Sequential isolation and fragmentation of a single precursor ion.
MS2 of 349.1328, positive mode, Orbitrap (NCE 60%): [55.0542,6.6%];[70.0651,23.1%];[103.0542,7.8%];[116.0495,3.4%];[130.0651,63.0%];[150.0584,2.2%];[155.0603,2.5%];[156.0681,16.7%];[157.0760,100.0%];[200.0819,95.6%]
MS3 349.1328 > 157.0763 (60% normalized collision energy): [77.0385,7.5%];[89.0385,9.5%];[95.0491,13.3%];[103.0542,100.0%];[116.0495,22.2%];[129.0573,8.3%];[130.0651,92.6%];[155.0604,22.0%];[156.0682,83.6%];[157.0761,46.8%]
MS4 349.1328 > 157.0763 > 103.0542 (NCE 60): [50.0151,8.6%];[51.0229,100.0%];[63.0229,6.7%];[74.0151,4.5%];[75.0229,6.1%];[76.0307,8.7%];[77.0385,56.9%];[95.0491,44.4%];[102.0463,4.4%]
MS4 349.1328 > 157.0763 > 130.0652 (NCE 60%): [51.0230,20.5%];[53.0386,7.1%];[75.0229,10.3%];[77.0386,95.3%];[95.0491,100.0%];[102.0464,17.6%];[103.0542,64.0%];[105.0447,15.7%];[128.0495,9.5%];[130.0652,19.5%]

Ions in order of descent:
C16H21N4O3S+ -(C6H12N2O3S)-> C10H9N2+ -(C2H2N2)-> C8H7+
C16H21N4O3S+ -(C6H12N2O3S)-> C10H9N2+ -(CHN)-> C9H8N+
Precursor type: [M+H]+
Predicted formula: C16H20N4O3S
Top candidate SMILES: CN(C(=O)NCc1ccccc1-n1ccnc1)C1CCS(=O)(=O)C1
